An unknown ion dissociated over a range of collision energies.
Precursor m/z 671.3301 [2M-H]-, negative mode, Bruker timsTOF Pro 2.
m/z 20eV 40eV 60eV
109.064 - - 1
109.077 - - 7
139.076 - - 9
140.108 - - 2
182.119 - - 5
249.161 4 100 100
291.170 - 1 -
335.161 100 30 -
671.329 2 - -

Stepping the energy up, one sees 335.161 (C17H23N2O5-) lose its lead to 249.161 (C14H21N2O2-).
Assigned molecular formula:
C17H24N2O5
Putative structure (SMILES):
O=C(O)c1cc(C2CCN(C(=O)CCC3CCCCO3)CC2)no1
